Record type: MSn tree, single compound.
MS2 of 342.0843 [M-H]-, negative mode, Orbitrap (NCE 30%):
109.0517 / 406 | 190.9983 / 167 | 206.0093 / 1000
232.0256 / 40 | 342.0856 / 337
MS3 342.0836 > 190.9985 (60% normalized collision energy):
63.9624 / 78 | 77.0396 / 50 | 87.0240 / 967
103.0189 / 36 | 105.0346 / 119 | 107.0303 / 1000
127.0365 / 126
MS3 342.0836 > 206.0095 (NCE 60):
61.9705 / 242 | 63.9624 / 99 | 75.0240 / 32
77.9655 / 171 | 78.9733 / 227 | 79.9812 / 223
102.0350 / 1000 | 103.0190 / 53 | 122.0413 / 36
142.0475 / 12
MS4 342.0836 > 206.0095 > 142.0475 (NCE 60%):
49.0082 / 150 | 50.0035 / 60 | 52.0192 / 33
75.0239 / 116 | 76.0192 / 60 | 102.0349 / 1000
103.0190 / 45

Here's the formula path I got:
C13H14F2N5O2S- -(C6H9N5)-> C7H5F2O2S-
C13H14F2N5O2S- -(C6H8N4)-> C7H6F2NO2S-
- Deduce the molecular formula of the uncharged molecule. C13H15F2N5O2S
- SMILES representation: O=S(=O)(c1cccc(C(F)F)c1)N1CCN(c2ncn[nH]2)CC1
- What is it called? 1-[3-(difluoromethyl)benzenesulfonyl]-4-(1H-1,2,4-triazol-3-yl)piperazine
